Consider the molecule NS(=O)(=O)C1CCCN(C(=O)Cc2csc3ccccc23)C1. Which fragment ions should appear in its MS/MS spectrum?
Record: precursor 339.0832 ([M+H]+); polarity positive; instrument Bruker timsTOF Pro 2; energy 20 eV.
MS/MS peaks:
m/z: 84.0812; 147.0266; 148.0385; 165.0696; 258.0950; 322.0570; 339.0836
I: 15; 34; 9; 64; 17; 3; 100
annotation: C5H10N+; C9H7S+; -; -; C15H16NOS+; C15H16NO3S2+; C15H19N2O3S2+
Collision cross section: 174.5
